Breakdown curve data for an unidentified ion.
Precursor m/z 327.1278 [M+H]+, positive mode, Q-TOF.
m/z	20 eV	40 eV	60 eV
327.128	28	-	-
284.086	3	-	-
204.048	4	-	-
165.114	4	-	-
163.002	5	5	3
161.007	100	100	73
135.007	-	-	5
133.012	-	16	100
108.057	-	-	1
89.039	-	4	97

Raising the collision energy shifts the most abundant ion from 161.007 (C9H5OS+) to 133.012 (C8H5S+).
Question: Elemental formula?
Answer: C17H18N4OS
Question: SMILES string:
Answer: Cn1cc(N2CCN(C(=O)c3cc4ccccc4s3)CC2)cn1
